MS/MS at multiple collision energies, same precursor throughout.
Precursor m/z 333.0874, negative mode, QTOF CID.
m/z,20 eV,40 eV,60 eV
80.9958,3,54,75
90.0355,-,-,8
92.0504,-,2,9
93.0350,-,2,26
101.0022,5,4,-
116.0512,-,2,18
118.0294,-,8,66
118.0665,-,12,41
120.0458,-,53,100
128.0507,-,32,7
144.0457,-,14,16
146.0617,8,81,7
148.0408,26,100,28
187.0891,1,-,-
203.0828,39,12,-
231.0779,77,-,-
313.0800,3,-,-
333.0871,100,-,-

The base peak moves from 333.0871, C14H13F4N2O3-, at the lowest energy to 120.0458, C7H6NO-, at the highest.
Question: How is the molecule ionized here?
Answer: [M-H]-
Question: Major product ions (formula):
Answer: 231.0779 C12H11N2O3-, 203.0828 C11H11N2O2-, 148.0408 C8H6NO2-, 144.0457 C9H6NO-, 128.0507 C9H6N-, 120.0458 C7H6NO-, 118.0665 C8H8N-, 118.0294 C7H4NO-
Question: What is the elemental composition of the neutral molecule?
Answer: C14H14F4N2O3
Question: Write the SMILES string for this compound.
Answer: O=C1COc2ccccc2N1CCCNC(=O)C(F)(F)C(F)F
